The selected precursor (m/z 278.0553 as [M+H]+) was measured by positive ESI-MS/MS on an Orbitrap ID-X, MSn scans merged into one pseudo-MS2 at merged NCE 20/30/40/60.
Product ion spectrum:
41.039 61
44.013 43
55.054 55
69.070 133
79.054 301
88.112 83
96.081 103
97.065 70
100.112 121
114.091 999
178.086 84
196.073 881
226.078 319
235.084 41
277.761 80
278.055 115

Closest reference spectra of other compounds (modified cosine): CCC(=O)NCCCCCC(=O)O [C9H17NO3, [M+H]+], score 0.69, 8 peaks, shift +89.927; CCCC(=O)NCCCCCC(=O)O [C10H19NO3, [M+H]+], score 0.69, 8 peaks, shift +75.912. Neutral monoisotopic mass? 277.0480. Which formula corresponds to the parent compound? C6H17NO7P2. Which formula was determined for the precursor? C6H18NO7P2+. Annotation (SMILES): NCCCCCC(O)(P(=O)(O)O)P(=O)(O)O. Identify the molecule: Neridronic acid.
